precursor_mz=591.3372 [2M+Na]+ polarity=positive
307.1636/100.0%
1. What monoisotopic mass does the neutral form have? 284.1736
2. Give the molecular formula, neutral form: C14H24N2O4
3. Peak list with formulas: 307.1636 C14H24N2NaO4+
4. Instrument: Bruker timsTOF Pro 2
5. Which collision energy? 60 eV
6. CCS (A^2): 231.1
